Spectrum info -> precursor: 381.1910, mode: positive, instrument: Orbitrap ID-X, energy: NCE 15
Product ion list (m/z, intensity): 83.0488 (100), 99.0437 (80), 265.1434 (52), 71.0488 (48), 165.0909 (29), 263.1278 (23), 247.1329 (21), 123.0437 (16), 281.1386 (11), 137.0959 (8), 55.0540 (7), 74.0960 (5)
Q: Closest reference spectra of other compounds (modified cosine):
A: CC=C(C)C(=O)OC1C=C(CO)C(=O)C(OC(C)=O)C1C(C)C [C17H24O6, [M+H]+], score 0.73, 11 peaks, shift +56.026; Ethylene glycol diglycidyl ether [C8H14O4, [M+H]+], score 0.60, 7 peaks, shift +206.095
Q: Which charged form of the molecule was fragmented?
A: [M+H]+
Q: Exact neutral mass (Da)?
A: 380.1835
Q: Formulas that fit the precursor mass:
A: C16H33ClN4S2 (+0.5 ppm), C20H28O7 (+0.6 ppm), C9H24F4N10S (-1.3 ppm), C11H25ClF4N8 (+2.7 ppm), C18H33FO3S2 (-4.7 ppm); 38 CHNOPSFCl formulas within 5 ppm
Q: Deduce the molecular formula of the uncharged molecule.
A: C20H28O7
Q: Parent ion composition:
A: C20H29O7+
Q: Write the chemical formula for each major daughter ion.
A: 265.1434 C15H21O4+; 165.0909 C10H13O2+; 99.0437 C5H7O2+; 83.0488 C5H7O+; 71.0488 C4H7O+
Q: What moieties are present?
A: ester, ketone, alcohol
Q: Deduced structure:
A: CC=C(C)C(=O)OC1C=C(CO)C(=O)C(OC(=O)C(C)=CCO)C1C(C)C
Q: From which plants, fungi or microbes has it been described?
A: Sphaeranthus confertifolius
